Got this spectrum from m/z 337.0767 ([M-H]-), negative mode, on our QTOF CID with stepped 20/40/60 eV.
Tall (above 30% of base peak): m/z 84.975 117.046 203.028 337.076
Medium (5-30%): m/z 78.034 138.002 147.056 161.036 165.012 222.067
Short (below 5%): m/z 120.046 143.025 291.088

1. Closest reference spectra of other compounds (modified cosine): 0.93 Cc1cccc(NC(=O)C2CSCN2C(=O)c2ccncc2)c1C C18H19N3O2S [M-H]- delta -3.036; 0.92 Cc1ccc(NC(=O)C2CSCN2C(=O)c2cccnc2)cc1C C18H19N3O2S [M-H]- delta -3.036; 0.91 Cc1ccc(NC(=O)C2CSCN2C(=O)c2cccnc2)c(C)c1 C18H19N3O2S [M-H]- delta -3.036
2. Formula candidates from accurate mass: C9H22Cl2FN4O2P (-0.5 ppm), C17H14N4O2S (+0.7 ppm), C14H12F6N2O (-4.2 ppm); 102 CHNOPSFCl formulas within 10 ppm
3. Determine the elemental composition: C17H14N4O2S
4. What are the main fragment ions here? 203.028 C10H7N2OS-; 117.046 C7H5N2-; 84.975 C3HOS-
5. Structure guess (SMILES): N#Cc1ccc(NC(=O)C2CSCN2C(=O)c2ccncc2)cc1
